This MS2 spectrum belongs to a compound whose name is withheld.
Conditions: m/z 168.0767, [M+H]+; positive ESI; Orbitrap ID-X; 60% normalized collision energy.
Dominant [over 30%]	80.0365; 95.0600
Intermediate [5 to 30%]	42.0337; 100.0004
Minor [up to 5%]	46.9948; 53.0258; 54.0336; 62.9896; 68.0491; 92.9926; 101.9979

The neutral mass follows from [M+H]+ as 168.0767 - 1.0073 = 167.0694 Da.
Lone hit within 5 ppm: C7H9N3O2; error -0.3 ppm; RDBE 5.
Peak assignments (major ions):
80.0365 C4H4N2+, loss of C3H6NO2
42.0337 C2H4N+, loss of C5H6N2O2
The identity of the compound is CN(C)c1cnc(C(=O)O)cn1, formula C7H9N3O2.
Similar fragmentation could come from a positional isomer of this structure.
